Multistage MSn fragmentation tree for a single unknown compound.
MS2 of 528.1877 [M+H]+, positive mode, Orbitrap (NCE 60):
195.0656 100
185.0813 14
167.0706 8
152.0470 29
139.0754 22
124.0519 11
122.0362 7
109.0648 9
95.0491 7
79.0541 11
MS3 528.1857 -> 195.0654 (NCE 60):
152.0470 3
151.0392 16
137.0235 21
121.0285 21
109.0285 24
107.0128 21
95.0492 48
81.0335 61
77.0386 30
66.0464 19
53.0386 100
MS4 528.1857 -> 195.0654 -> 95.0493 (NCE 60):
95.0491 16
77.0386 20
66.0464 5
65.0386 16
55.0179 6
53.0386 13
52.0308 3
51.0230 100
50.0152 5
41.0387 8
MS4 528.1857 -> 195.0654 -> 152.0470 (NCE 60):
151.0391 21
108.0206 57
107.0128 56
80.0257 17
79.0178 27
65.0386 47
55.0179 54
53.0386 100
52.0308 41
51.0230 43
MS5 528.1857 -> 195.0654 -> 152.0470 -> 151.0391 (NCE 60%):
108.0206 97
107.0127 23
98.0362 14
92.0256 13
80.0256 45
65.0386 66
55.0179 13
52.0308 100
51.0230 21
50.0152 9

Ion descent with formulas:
C27H30NO10+ -(C17H19NO6)-> C10H11O4+ -(C2H3O)-> C8H8O3+ -(H)-> C8H7O3+
Formula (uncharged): C27H29NO10
What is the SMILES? COc1cc(C(=O)OCc2cccc(COC(=O)c3cc(OC)c(OC)c(OC)c3)n2)cc(OC)c1OC
Compound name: Pirozadil
